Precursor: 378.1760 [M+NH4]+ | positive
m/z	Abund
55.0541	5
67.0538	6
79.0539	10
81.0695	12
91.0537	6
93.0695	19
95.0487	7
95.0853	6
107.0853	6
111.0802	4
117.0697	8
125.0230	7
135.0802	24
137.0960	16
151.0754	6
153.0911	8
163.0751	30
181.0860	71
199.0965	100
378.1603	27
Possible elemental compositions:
C16H24O9 (+0.4 ppm), C11H21N8O4P (-0.5 ppm), C14H24ClF3N2O3 (-1.6 ppm), C15H19F3N4O3 (+3.5 ppm); 42 CHNOPSFCl formulas within 5 ppm
What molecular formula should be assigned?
C16H24O9
Ring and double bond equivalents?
5
Structural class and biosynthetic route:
Terpenoids; Monoterpenoids
What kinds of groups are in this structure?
carboxylic acid; alcohol; glycoside
Propose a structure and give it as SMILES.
CC1CCC2C(C(=O)O)=COC(OC3OC(CO)C(O)C(O)C3O)C12
Organisms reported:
Argylia radiata, Nepeta cataria, among others
Instrument:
Orbitrap ID-X
Which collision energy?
merged NCE 20/30/60
